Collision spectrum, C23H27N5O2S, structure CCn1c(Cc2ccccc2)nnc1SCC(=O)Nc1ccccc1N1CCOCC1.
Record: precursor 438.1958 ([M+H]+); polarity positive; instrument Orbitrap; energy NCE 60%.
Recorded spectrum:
S (over 30%) at m/z 91.0538 [C7H7+],145.0756 [C9H9N2+],147.0913 [C9H11N2+],219.1127 [C12H15N2O2+],260.0851 [C13H14N3OS+].
M (5 to 30%) at m/z 45.0333 [C2H5O+],117.0694 [C9H9+],118.0648 [C8H8N+],119.0600 [C7H7N2+],119.0725 [C8H9N+],132.0678 [C8H8N2+],147.0549 [C8H7N2O+],173.0707 [C10H9N2O+],175.0863 [C10H11N2O+],191.1176 [C11H15N2O+],204.0589 [C10H10N3S+].
